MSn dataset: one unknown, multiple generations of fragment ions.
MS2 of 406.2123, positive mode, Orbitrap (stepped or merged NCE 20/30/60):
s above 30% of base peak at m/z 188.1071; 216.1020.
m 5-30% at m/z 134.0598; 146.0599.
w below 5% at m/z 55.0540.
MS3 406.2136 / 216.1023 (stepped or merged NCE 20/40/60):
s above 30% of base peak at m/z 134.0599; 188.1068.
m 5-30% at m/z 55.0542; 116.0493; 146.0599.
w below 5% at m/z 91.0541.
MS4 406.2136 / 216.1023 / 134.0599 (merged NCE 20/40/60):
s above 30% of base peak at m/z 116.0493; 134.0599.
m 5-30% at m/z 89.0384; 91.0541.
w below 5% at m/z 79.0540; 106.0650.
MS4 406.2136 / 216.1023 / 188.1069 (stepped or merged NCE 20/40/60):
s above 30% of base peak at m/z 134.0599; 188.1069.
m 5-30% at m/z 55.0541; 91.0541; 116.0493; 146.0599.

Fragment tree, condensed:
C24H28N3O3+, minus C11H14N2O gives C13H14NO2+, minus C5H6O gives C8H8NO+
C24H28N3O3+, minus C11H14N2O gives C13H14NO2+, minus CO gives C12H14NO+
1. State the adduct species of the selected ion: [M+H]+
2. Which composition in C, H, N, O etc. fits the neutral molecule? C24H27N3O3
3. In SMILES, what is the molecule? COc1ccc2[nH]cc(CCNC(=O)C(C(C)C)N3Cc4ccccc4C3=O)c2c1
4. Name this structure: EiM08-27874
